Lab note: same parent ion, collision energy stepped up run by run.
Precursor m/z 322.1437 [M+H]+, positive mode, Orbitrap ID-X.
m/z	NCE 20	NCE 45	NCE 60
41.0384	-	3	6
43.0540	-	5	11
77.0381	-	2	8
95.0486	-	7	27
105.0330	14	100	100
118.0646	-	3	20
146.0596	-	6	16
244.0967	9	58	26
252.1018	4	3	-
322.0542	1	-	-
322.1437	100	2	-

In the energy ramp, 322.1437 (C20H20NO3+) starts as the base peak and 105.0330 (C7H5O+) ends as it.
{"fragments": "244.0967 C14H14NO3+; 146.0596 C9H8NO+; 118.0646 C8H8N+; 105.0330 C7H5O+; 43.0540 C3H7+", "formula": "C20H19NO3", "smiles": "Cc1c(C(=O)c2ccccc2)oc2cc(NC(=O)C(C)C)ccc12"}
